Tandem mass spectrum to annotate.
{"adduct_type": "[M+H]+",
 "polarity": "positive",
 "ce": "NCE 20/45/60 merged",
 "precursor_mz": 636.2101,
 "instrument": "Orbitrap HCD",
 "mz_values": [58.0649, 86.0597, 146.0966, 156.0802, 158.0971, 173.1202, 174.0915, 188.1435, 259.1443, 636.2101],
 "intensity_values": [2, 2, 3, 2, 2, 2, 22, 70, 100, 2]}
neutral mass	635.2025
precursor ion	C29H33F3N5O6S+
formula	C29H32F3N5O6S
groups	lactam; imide; sulfonamide; urea; benzene ring; piperidine; trifluoromethyl
smiles	Cc1cc(N2C(=O)NC(=O)C2(C)C)cc(C)c1CCS(=O)(=O)N1CCC2(CC1)N=C(c1ccc(OC(F)(F)F)cc1)NC2=O
